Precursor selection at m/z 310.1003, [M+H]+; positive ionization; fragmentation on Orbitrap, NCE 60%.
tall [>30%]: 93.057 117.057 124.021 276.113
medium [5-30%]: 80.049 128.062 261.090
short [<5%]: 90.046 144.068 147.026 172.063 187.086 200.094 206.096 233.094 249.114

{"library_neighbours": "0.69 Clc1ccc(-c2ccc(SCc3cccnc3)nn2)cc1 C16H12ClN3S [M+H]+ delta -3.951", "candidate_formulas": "C17H15N3OS (-1.8 ppm), C12H15F4N3S (+2.4 ppm), C9H17ClFN7S (-2.7 ppm), C18H16NO2P (+3.7 ppm); 22 CHNOPSFCl formulas within 5 ppm", "formula": "C17H15N3OS", "precursor_ion": "C17H16N3OS+", "smiles": "S(Cc1ccncc1)c1ccc(-c2cccc(OC)c2)nn1"}
